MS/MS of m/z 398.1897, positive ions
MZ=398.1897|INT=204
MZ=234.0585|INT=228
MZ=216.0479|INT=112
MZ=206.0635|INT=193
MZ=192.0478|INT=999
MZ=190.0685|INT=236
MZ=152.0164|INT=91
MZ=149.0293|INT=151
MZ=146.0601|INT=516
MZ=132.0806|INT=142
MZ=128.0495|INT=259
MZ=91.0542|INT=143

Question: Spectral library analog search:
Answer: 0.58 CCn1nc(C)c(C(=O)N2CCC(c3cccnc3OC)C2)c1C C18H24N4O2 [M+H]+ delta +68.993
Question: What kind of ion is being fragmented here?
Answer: [M+H]+
Question: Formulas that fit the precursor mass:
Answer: C22H27N3O2S (+0.1 ppm), C20H29FNO4P (+1.5 ppm), C17H30F3N3S2 (-2.3 ppm), C15H29F5NO3P (+4.8 ppm), C14H26ClF2N7O2 (+5.0 ppm); 44 CHNOPSFCl formulas within 5 ppm
Question: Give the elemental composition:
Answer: C22H27N3O2S
Question: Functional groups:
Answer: amide, secondary amine, thioether, benzene ring
Question: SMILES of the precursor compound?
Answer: CCNC(C)CNC(=O)c1ccccc1SCC(=O)N1CCc2ccccc21
Question: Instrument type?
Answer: Orbitrap ID-X, MSn scans merged into one pseudo-MS2
Question: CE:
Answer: NCE 20/30/40/60 merged
